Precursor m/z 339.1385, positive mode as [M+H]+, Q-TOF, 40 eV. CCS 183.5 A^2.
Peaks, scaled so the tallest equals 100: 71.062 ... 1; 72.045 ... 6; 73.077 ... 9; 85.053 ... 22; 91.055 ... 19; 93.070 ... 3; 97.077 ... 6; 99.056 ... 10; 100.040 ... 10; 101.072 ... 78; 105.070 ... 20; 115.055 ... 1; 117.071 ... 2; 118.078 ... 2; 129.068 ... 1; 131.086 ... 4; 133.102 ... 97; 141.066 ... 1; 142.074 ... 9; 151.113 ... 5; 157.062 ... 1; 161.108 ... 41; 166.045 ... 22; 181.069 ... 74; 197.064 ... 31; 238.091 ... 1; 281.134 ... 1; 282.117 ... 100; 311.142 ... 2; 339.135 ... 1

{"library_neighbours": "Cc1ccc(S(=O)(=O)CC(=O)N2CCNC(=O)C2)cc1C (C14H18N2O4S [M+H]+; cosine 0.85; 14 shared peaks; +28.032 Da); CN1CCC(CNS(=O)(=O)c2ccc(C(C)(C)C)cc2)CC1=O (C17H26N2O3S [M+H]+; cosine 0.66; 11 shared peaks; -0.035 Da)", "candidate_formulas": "C16H22N2O4S (+3.5 ppm), C9H16F6N6O (+6.6 ppm), C16H25ClF2OS (+8.7 ppm), C15H25F2O2PS (+9.3 ppm); 65 CHNOPSFCl formulas within 10 ppm", "formula": "C16H22N2O4S", "smiles": "c1cc(S(=O)(=O)CC(=O)N2CCNC(=O)C2)ccc1C(C)(C)C", "name": "4-[2-(4-tert-butylbenzenesulfonyl)acetyl]piperazin-2-one"}
